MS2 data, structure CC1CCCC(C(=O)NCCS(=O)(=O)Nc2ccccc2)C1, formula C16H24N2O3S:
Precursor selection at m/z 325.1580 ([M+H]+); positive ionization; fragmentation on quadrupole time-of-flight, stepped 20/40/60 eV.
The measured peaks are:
```
94.0651 6 C6H8N+
97.1019 33 C7H13+
168.1387 12 C10H18NO+
232.1004 100 C10H18NO3S+
```
Collision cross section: 193.5
